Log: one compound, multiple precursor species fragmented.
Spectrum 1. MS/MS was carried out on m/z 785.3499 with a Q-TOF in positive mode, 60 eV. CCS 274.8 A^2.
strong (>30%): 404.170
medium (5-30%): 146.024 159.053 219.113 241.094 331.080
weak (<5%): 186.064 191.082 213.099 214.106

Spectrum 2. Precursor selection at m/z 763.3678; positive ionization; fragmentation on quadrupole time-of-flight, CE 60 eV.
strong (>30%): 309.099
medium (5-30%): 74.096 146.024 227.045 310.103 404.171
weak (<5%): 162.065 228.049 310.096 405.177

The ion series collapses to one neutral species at 381.1803 from 785.3499 as [2M+Na]+, 381.1803 from 763.3678 as [2M+H]+.
Which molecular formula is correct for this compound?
C20H23N5O3
Major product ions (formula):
from the [2M+Na]+ precursor, 404.170 C20H23N5NaO3+; 219.113 C12H15N2O2+; 186.064 C8H9N3NaO+; 146.024 C8H4NO2+
Translate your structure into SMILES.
N(CC)(CC)C(=O)c1ccccc1NC(=O)c1cc(Cn2cc(C)cn2)on1
